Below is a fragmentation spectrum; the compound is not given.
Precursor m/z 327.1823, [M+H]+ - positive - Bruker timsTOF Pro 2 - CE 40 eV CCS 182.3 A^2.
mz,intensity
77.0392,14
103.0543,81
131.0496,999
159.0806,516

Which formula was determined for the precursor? C18H23N4O2+
Determine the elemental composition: C18H22N4O2
Tentative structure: Cn1ncnc1C1COCCN1C(=O)c1ccc(C2CCC2)cc1
